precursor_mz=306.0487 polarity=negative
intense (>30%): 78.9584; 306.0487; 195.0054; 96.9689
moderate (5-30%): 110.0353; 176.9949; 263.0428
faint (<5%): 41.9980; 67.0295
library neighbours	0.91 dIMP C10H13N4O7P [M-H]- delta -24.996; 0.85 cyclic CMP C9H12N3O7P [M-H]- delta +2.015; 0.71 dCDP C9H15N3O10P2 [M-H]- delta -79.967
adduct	[M-H]-
formula	C9H14N3O7P
diagnostic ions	96.9689 = dihydrogen phosphate, 78.9584 = metaphosphate, 41.9980 = cyanate
class	Nucleosides, nucleotides, and analogues > Pyrimidine nucleotides
groups	alcohol, phosphate, pyrimidine
smiles	Nc1ccn(C2CC(O)C(COP(=O)(O)O)O2)c(=O)n1
name	[(2R,3S,5R)-3-hydroxy-5-(2-hydroxy-4-iminopyrimidin-1-yl)oxolan-2-yl]methyl dihydrogen phosphate
main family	Enterobacteriaceae
instrument	Orbitrap ID-X
collision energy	NCE 20/30/60 merged
